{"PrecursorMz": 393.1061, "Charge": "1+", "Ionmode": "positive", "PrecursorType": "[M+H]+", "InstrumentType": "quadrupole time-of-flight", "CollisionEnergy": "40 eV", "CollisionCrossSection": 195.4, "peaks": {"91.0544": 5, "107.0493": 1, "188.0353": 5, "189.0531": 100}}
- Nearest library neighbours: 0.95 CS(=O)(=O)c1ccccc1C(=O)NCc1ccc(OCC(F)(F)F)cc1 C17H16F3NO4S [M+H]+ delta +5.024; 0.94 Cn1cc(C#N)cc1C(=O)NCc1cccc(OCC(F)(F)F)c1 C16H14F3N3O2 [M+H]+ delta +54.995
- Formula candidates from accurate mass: C21H19ClF2O3 (-0.7 ppm), C19H15F3N2O4 (+1.1 ppm), C9H19F3N8O2S2 (-9.2 ppm), C20H21ClO6 (-9.8 ppm); 187 CHNOPSFCl formulas within 10 ppm
- Formula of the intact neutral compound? C19H15F3N2O4
- Which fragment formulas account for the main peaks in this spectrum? 189.0531 C9H8F3O+, 91.0544 C7H7+
- Informative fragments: 91.0544 = benzyl/tropylium
- Anyone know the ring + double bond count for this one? 12
- Compound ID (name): 2-methyl-1,3-dioxo-N-{[3-(2,2,2-trifluoroethoxy)phenyl]methyl}-2,3-dihydro-1H-isoindole-5-carboxamide
- Annotated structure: CN1C(=O)c2ccc(C(=O)NCc3cccc(OCC(F)(F)F)c3)cc2C1=O
